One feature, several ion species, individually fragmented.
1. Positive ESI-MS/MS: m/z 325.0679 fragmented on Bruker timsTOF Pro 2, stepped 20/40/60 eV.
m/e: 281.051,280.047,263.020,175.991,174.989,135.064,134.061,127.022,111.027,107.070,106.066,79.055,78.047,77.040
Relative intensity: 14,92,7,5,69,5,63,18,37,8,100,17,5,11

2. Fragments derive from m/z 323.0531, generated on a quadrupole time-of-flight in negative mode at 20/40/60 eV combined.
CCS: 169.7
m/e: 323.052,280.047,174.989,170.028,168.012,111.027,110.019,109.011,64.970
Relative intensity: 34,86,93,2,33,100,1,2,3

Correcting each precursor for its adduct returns 324.0606 from 325.0679 as [M+H]+; 324.0604 from 323.0531 as [M-H]-.
formula: C14H16N2O3S2
fragments: from the [M-H]- precursor, 280.047 C13H14NO2S2-, 174.989 C6H7O2S2-, 168.012 C7H6NO2S-, 111.027 C6H7S-
smiles: Cc1cc(S(=O)(=O)NC(C(N)=O)c2ccccc2)c(C)s1
